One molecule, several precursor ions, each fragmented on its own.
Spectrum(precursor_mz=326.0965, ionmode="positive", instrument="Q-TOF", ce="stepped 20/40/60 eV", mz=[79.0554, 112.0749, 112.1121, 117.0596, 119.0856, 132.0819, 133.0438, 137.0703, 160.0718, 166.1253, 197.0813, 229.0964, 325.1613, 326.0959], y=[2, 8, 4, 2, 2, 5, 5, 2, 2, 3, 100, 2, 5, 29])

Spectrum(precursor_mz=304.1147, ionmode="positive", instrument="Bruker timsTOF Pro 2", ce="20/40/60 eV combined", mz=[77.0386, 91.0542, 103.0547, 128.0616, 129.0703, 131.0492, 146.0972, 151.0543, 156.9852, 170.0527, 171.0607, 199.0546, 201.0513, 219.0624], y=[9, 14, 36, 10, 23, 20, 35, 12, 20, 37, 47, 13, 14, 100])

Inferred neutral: 303.1073 from 326.0965 as [M+Na]+; 303.1074 from 304.1147 as [M+H]+
Elemental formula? C17H15F2NO2. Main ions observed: from the [M+Na]+ precursor, 197.0813 C11H12NNaO+. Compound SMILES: O=C(NC1CC1)C(Oc1ccc(F)c(F)c1)c1ccccc1.
